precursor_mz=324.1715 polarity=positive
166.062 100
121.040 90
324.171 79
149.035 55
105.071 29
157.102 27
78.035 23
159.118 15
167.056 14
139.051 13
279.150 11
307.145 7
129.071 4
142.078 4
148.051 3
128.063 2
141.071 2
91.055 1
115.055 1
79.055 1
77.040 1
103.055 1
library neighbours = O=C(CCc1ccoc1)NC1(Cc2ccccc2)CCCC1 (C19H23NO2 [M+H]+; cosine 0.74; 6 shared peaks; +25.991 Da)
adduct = [M+H]+
formula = C19H21N3O2
precursor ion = C19H22N3O2+
fragments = 166.062 C7H8N3O2+; 149.035 C7H5N2O2+; 121.040 C6H5N2O+
smiles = Cc1cccc(C2(NC(=O)c3ccc(C(N)=O)nc3)CCCC2)c1
instrument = Bruker timsTOF Pro 2
collision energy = 20/40/60 eV combined
ccs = 184.8
